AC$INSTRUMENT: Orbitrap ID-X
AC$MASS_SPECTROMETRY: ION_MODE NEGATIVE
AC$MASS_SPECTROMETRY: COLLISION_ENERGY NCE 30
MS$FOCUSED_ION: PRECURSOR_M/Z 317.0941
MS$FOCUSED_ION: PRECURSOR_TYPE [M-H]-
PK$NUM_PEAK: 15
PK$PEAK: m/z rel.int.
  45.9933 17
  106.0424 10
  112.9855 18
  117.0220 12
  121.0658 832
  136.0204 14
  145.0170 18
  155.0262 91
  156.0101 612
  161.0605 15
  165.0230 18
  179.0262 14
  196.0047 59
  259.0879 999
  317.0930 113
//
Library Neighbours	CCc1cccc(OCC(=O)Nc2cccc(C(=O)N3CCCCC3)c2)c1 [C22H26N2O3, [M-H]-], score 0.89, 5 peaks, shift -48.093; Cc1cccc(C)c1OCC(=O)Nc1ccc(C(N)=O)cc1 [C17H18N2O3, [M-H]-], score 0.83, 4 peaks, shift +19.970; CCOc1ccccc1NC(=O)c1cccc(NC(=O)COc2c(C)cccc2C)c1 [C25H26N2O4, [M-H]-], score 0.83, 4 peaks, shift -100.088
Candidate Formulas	C16H15FN2O4 (-0.7 ppm), C17H19O4P (-2.3 ppm), C17H16F2N2S (+3.6 ppm); 36 CHNOPSFCl formulas within 5 ppm
Formula	C16H15FN2O4
Fragments	259.0879 C14H12FN2O2-; 155.0262 C6H4FN2O2-; 121.0658 C8H9O-
Smiles	CCc1ccc(OCC(=O)Nc2ccc(F)c([N+](=O)[O-])c2)cc1
